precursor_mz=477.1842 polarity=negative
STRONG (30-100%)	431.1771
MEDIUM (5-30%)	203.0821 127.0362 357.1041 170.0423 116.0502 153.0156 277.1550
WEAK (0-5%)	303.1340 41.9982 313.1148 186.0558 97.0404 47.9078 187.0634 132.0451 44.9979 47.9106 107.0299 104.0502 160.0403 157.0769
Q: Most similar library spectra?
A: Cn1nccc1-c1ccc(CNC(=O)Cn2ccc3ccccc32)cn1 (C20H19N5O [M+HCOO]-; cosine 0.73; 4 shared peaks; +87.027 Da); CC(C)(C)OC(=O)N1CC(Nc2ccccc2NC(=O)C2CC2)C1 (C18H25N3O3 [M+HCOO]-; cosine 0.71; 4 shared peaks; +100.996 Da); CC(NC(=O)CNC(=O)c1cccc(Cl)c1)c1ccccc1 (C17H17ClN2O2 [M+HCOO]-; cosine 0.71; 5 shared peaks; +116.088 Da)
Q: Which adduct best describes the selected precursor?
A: [M+HCOO]-
Q: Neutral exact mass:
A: 432.1861
Q: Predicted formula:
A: C23H26F2N2O4
Q: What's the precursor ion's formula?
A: C24H27F2N2O6-
Q: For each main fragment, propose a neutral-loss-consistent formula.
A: 431.1771 C23H25F2N2O4-; 303.1340 C16H19N2O4-; 277.1550 C15H21N2O3-; 203.0821 C11H11N2O2-; 170.0423 C8H6F2NO-; 153.0156 C8H3F2O-; 116.0502 C8H6N-; 41.9982 CNO-
Q: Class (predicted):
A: Organic acids and derivatives > Carboxylic acids and derivatives > Amino acids, peptides, and analogues
Q: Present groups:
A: ester; amide; benzene ring; aryl fluoride
Q: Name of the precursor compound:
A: dapt
Q: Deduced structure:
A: c1cccc(C(NC(=O)C(C)NC(=O)Cc2cc(F)cc(F)c2)C(=O)OC(C)(C)C)c1
Q: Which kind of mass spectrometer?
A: Orbitrap ID-X
Q: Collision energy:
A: stepped or merged NCE 15/20/60
